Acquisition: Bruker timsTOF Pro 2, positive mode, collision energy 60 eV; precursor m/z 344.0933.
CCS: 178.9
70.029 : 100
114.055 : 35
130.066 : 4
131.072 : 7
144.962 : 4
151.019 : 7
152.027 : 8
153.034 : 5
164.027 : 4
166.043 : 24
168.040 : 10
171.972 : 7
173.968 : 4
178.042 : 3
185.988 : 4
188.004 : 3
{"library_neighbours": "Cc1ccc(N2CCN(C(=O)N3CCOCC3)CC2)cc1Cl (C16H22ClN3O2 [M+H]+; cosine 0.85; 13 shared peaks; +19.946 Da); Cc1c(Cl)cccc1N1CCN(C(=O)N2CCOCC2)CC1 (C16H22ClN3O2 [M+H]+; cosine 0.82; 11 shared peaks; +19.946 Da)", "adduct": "[M+H]+", "formula": "C15H19Cl2N3O2", "smiles": "O=C(N1CCOCC1)N1CCN(c2ccc(Cl)c(Cl)c2)CC1"}
